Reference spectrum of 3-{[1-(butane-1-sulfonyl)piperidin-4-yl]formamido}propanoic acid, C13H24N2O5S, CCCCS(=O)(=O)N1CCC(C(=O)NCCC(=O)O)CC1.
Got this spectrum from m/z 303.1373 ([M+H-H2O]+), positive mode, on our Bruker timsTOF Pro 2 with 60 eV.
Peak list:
strong (>30%): 84.0815 [C5H10N+]
medium (5-30%): 68.0492 [C4H6N+] 70.0648 [C4H8N+] 80.0504 [C5H6N+] 82.0654 [C5H8N+] 94.0641 [C6H8N+] 94.0668 98.0619 [C5H8NO+] 115.0563 152.0693 [C8H10NO2+] 153.1034 [C8H13N2O+]
